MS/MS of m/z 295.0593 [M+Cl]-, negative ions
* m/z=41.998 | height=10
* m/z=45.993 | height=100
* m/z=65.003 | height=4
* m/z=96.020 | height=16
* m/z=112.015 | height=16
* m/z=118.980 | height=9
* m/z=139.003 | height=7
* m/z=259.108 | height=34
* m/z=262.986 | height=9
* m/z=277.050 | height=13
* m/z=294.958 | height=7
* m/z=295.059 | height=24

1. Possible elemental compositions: C8H17FO8 (-3.3 ppm), C12H12N4O3 (-4.0 ppm), C11H20Cl2F2 (-4.3 ppm); 13 CHNOPSFCl formulas within 5 ppm
2. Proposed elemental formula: C12H12N4O3
3. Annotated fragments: 112.015 C3H2N3O2-, 96.020 C3H2N3O-, 45.993 NO2-, 41.998 CNO-
4. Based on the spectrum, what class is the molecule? Organic 1,3-dipolar compounds > Allyl-type 1,3-dipolar organic compounds > Organic nitro compounds
5. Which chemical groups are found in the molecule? amide; nitro; benzene ring; imidazole
6. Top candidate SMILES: O=C(Cn1ccnc1[N+](=O)[O-])NCc1ccccc1
7. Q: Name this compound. Benznidazole
8. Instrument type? Orbitrap ID-X, MSn scans merged into one pseudo-MS2
9. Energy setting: merged NCE 15/20/40/60
